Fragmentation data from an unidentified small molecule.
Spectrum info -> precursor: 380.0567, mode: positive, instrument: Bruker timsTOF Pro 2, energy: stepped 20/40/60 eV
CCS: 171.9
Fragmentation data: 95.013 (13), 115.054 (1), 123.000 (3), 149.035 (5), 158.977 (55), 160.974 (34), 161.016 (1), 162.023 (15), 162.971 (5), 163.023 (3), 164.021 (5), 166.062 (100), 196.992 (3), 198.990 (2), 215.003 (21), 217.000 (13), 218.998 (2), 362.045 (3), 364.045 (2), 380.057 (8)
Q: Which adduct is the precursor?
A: [M+H]+
Q: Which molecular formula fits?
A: C17H15Cl2N3O3
Q: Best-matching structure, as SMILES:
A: O=C(CCCc1ccc(Cl)c(Cl)c1)NCc1noc(-c2ccco2)n1
